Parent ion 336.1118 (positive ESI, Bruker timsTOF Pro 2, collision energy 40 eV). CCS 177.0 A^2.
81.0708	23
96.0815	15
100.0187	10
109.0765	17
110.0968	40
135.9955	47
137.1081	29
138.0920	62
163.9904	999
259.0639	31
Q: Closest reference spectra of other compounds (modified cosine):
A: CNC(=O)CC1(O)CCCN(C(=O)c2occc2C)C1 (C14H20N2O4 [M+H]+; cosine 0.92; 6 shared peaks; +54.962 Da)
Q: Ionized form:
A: [M+H]+
Q: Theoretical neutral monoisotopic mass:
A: 335.1037
Q: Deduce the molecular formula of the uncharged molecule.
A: C16H18ClN3O3
Q: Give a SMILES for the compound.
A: CNC(=O)CC1(O)CCCN(C(=O)c2cc(C#N)ccc2Cl)C1
